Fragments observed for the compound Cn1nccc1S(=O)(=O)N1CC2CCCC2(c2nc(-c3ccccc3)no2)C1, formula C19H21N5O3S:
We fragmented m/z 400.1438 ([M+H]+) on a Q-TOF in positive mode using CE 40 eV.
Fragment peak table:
strong (>30%): 254.097 145.007 [C4H5N2O2S+]
medium (5-30%): 202.134 108.081 [C7H10N+] 97.040 81.071 [C6H9+]
weak (<5%): 174.034 147.092 [C9H11N2+] 117.045 [C7H5N2+]
CCS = 189.4
